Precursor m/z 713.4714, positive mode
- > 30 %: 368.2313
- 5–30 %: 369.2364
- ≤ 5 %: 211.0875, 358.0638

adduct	[2M+Na]+
formula	C20H31N3O2
groups	amide; tertiary amine; benzene ring; piperidine
name	N,N-dimethyl-3-{[3-methyl-2-(piperidin-1-yl)butanamido]methyl}benzamide
smiles	C(=O)(c1cccc(CNC(=O)C(C(C)C)N2CCCCC2)c1)N(C)C
instrument	Bruker timsTOF Pro 2
collision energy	20/40/60 eV combined
ccs	266.1
